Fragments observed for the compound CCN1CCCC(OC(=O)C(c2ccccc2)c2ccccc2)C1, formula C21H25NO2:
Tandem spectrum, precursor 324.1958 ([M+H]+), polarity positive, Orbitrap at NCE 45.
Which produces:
**high, >30%** 112.112 [C7H14N+] 167.086 [C13H11+]
**mid, 5-30%** 84.081 [C5H10N+] 130.123 [C7H16NO+]
**low, <5%** 56.049 [C3H6N+] 58.065 [C3H8N+] 152.062 165.070 [C13H9+]
